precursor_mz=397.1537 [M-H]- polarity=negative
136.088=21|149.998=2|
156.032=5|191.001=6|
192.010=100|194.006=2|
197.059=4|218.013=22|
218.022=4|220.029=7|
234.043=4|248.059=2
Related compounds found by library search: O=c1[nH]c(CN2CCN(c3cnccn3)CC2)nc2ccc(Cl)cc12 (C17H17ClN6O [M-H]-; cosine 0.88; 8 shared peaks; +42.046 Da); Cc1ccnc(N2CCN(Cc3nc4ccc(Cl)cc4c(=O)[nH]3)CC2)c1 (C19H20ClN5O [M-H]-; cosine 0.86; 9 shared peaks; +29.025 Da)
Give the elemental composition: C20H23ClN6O
Precursor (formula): C20H22ClN6O-
Annotated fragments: 220.029 C10H7ClN3O-, 218.013 C10H5ClN3O-, 136.088 C7H10N3-
Deduced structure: CC(C)c1ccnc(N2CCN(Cc3nc4ccc(Cl)cc4c(=O)[nH]3)CC2)n1
Which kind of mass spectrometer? Bruker timsTOF Pro 2
Energy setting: 60 eV
Collision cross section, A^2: 206.2
